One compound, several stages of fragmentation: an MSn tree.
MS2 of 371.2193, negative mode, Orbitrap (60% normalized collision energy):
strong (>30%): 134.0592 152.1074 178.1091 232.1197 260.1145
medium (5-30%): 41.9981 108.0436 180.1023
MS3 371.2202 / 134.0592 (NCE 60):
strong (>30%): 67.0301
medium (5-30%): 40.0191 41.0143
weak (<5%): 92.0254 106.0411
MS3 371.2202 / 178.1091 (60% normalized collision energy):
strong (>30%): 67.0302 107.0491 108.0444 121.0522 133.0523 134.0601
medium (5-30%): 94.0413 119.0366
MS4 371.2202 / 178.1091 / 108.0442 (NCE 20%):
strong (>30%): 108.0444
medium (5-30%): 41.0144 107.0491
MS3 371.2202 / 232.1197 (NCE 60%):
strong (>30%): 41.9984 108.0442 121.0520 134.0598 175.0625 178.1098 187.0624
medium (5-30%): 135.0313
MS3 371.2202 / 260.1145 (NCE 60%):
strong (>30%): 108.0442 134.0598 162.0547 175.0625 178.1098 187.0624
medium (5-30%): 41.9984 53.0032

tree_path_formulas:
C19H27N6O2-, minus C13H21N2O2 gives C6H6N4-
C19H27N6O2-, minus C11H15NO2 gives C8H12N5-, minus C4H8N gives C4H4N4-
C19H27N6O2-, minus C8H13NO gives C11H14N5O-
C19H27N6O2-, minus C7H13N gives C12H14N5O2-
ADDUCT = [M-H]-
FORMULA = C19H28N6O2
SMILES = O=C(Nc1cnc(N2CCNCC2)nc1)C1CC(=O)N(C2CCCCC2)C1
